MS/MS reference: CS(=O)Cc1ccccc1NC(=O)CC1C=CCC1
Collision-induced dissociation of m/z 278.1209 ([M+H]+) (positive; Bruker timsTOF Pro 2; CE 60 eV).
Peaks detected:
**dominant (>30%)** 106.0662 [C7H8N+]
**intermediate (5-30%)** 77.0400 [C6H5+] 79.0557 [C6H7+]
**minor (<5%)** 78.0351 [C5H4N+] 91.0551 [C7H7+] 130.0658 [C9H8N+]
